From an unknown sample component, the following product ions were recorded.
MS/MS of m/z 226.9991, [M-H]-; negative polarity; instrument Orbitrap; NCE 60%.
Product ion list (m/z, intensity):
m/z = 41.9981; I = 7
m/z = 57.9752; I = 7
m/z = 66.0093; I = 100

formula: C5H4N6O3S
smiles: CSc1nc2nnc([N+](=O)[O-])c(=O)n2[nH]1
name: Riamilovir
